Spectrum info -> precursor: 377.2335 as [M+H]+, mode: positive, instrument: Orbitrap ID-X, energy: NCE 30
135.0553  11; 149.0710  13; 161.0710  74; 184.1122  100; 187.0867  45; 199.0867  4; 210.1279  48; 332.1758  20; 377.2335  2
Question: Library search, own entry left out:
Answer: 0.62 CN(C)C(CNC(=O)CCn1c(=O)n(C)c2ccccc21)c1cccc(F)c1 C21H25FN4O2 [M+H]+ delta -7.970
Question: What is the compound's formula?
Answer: C23H28N4O
Question: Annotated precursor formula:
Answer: C23H29N4O+
Question: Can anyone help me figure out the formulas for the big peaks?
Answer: 210.1279 C15H16N+, 184.1122 C13H14N+, 161.0710 C9H9N2O+
Question: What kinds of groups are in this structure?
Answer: amide; benzene ring; pyridine; indole; piperidine
Question: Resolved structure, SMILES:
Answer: CCc1cccc2c(C3CCN(c4ncccc4C(=O)N(C)C)CC3)c[nH]c12
